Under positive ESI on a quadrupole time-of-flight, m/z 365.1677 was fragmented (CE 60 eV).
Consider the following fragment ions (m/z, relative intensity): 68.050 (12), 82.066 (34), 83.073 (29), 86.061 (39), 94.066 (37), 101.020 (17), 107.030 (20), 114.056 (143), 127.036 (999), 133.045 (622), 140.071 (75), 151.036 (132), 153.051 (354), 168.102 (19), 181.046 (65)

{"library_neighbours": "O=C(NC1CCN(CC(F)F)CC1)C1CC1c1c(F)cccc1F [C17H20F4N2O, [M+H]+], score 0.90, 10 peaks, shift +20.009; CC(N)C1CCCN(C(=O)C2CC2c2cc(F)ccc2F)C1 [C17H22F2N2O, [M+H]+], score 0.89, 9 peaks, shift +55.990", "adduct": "[M+H]+", "formula": "C19H22F2N2O3", "fragments": "153.051 C9H7F2+, 133.045 C9H6F+, 127.036 C7H5F2+", "name": "2-(2,6-difluorophenyl)-N-[1-(2-oxooxolan-3-yl)piperidin-4-yl]cyclopropane-1-carboxamide", "smiles": "O=C(NC1CCN(C2CCOC2=O)CC1)C1CC1c1c(F)cccc1F"}
